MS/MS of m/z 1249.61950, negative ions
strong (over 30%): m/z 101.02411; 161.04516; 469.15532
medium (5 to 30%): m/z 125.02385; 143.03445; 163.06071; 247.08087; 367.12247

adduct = [M+HCOO]-
neutral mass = 1204.6241
formula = C59H96O25
precursor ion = C60H97O27-
fragments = 469.15532 C18H29O14-; 367.12247 C14H23O11-; 247.08087 C10H15O7-; 163.06071 C6H11O5-; 161.04516 C6H9O5-; 143.03445 C6H7O4-; 125.02385 C6H5O3-; 101.02411 C4H5O3-
smiles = CC1OC(OC2C(CO)OC(OC(=O)C34CCC(C)(C)CC3C3=CCC5C6(C)CCC(OC7OCC(O)C(O)C7OC7OC(CO)C(O)C(O)C7OC7OC(C)C(O)C(O)C7O)C(C)(C)C6CCC5(C)C3(C)CC4)C(O)C2O)C(O)C(O)C1O
instrument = Orbitrap ID-X
collision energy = NCE 20%
